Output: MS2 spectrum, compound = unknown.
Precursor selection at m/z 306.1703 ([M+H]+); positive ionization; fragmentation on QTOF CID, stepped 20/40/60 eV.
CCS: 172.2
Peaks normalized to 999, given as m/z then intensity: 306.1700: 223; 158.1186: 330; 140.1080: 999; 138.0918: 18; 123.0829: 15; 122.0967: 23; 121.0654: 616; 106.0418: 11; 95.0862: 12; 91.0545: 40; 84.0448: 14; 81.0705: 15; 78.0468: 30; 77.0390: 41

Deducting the [M+H]+ adduct from the precursor gives 306.1703 - 1.0073 = 305.1630 Da.
18 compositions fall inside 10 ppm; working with C17H23NO4 (+1.0 ppm; RDBE 7).
So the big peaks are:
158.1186 C8H16NO2+, loss of C9H8O2
140.1080 C8H14NO+, loss of C9H10O3
121.0654 C8H9O+, loss of C9H15NO3; methoxybenzyl
91.0545 C7H7+, loss of C10H17NO4; benzyl/tropylium
77.0390 C6H5+, loss of C11H19NO4; phenyl
Proposed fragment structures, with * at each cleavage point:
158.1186 *N1CCCCC1CCC(=O)O
121.0654 *Cc1ccc(OC)cc1
91.0545 *Cc1ccc(*)cc1
77.0390 *c1ccc(*)cc1
The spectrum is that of 3-{1-[2-(4-methoxyphenyl)acetyl]piperidin-2-yl}propanoic acid, C17H23NO4, SMILES COc1ccc(CC(=O)N2CCCCC2CCC(=O)O)cc1.
